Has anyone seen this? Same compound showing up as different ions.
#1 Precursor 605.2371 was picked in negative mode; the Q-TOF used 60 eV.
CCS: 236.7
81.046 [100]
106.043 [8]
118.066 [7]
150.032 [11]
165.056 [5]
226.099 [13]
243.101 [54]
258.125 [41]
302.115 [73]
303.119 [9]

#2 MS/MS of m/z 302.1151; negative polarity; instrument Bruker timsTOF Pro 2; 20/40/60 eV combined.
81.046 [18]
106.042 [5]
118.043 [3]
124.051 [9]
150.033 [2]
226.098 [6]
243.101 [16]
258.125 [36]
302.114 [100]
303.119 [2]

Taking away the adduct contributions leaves 303.1222 from 605.2371 as [2M-H]-, 303.1224 from 302.1151 as [M-H]-.
{"formula": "C15H17N3O4", "fragments": "from the [M-H]- precursor, 258.125 C14H16N3O2-; 226.098 C13H12N3O-; 124.051 C5H6N3O-; 106.042 C5H4N3-; 81.046 C4H5N2-", "smiles": "COc1cc(C(=O)O)ccc1CCNC(=O)c1ccnn1C", "name": "3-methoxy-4-{2-[(1-methyl-1H-pyrazol-5-yl)formamido]ethyl}benzoic acid"}
